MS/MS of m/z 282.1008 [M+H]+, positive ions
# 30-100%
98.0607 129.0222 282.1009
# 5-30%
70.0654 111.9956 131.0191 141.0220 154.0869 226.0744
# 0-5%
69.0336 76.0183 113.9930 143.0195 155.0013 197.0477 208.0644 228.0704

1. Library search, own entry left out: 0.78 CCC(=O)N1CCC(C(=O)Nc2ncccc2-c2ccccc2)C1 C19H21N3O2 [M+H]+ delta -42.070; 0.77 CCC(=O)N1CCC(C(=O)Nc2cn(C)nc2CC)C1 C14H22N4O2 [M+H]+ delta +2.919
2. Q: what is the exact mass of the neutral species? 281.0931
3. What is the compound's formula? C13H16ClN3O2
4. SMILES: CCC(=O)N1CCC(C(=O)Nc2cc(Cl)ccn2)C1
5. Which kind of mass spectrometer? Bruker timsTOF Pro 2
6. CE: stepped 20/40/60 eV
7. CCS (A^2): 159.4
